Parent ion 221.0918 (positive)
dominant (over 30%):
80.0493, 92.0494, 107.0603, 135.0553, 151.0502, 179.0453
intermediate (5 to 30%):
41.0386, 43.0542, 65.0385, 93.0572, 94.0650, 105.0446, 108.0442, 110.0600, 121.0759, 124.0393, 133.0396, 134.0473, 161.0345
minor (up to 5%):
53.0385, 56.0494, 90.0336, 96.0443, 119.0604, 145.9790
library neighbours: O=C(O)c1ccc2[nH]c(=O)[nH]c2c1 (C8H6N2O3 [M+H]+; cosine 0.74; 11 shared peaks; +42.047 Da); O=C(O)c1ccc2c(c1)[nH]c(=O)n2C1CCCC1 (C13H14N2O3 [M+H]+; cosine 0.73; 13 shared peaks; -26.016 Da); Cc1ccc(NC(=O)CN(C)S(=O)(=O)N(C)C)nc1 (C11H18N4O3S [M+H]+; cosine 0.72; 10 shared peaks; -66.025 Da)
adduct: [M+H]+
candidate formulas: C9H14F2N2S (-0.2 ppm), C11H12N2O3 (-1.2 ppm), C6H13ClN6O (+2.7 ppm), C6H12F4N2O2 (+4.7 ppm)
formula: C11H12N2O3
fragments: 179.0453 C8H7N2O3+, 161.0345 C8H5N2O2+, 151.0502 C7H7N2O2+, 135.0553 C7H7N2O+, 134.0473 C7H6N2O+, 133.0396 C7H5N2O+, 107.0603 C6H7N2+, 105.0446 C6H5N2+
smiles: CC(C)n1c(=O)[nH]c2ccc(C(=O)O)cc21
instrument: Orbitrap ID-X
collision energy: NCE 60
